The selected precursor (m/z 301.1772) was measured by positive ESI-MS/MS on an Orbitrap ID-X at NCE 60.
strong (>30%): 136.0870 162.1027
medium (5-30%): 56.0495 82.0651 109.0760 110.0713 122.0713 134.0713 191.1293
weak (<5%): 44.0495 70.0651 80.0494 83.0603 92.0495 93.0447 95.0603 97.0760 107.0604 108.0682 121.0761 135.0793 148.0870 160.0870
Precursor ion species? [M+H]+. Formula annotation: C15H20N6O. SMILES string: Cc1cc(N2CCN(Cc3nnc(C4CC4)o3)CC2)ncn1.
